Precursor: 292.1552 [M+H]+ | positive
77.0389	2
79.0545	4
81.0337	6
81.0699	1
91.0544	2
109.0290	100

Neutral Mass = 291.1471
Formula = C16H21NO4
Precursor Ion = C16H22NO4+
Smiles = COC(=O)C1CC2CCCCC2N1C(=O)c1occc1C
Name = methyl 1-(3-methylfuran-2-carbonyl)-octahydro-1H-indole-2-carboxylate
Instrument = Bruker timsTOF Pro 2
Collision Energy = 60 eV
Ccs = 164.1
